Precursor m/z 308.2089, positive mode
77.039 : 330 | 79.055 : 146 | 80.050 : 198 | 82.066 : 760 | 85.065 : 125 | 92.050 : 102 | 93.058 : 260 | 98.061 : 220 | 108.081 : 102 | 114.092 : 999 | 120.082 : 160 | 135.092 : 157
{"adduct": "[M+H]+", "formula": "C15H25N5O2", "fragments": "114.092 C6H12NO+; 98.061 C5H8NO+; 93.058 C6H7N+; 82.066 C5H8N+; 80.050 C5H6N+", "smiles": "CNC(=O)C1(COC)CCCN1Cc1cn(CC2CC2)nn1", "instrument": "Bruker timsTOF Pro 2", "collision_energy": "60 eV", "ccs": "175.7"}
